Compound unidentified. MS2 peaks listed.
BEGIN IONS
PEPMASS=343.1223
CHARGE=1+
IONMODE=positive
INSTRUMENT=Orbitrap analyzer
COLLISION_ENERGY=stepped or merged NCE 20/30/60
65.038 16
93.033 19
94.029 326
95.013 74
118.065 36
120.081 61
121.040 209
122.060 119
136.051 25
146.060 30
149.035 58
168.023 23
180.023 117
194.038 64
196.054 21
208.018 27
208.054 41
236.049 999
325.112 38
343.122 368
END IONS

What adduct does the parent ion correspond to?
[M+H]+
Formula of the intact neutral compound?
C17H18N4O2S
Substructure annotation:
amide; thioether; benzene ring; furan
Connectivity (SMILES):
CCn1c(SCC(=O)Nc2ccccc2C)nnc1-c1ccco1
